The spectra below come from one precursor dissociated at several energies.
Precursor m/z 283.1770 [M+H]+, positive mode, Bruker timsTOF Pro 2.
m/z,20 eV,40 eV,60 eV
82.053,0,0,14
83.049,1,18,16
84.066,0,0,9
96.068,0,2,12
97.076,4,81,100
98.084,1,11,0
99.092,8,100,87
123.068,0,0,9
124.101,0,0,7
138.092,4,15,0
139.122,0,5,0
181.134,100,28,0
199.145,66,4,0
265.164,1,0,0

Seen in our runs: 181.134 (C10H17N2O+) tops the low-energy scan, 97.076 (C5H9N2+) tops the high-energy scan.
{"fragments": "199.145 C10H19N2O2+, 181.134 C10H17N2O+, 138.092 C8H12NO+, 99.092 C5H11N2+, 98.084 C5H10N2+, 97.076 C5H9N2+, 96.068 C5H8N2+, 83.049 C5H7O+", "formula": "C13H22N4O3", "smiles": "Cc1noc(C2CN(C(=O)CC(C)(C)O)CCN2C)n1"}
